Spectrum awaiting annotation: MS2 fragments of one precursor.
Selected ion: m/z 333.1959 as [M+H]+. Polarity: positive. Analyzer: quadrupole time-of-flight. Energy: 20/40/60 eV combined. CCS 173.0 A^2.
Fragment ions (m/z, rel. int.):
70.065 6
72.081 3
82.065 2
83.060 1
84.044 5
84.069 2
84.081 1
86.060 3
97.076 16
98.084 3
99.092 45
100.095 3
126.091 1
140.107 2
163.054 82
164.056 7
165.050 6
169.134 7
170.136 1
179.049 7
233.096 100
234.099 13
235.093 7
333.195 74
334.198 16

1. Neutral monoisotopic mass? 332.1882
2. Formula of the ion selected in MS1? C14H29N4O3S+
3. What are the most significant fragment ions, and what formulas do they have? 233.096 C9H17N2O3S+; 169.134 C9H17N2O+; 99.092 C5H11N2+; 97.076 C5H9N2+; 70.065 C4H8N+
4. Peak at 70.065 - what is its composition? C4H8N+
5. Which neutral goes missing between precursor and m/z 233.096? C5H12N2
6. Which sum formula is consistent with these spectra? C14H28N4O3S
7. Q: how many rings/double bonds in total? 3
8. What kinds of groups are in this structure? tertiary amine; sulfonamide; piperidine; piperazine; morpholine
9. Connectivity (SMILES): O=S(=O)(N1CCC(N2CCOCC2)CC1)N1CCN(C)CC1
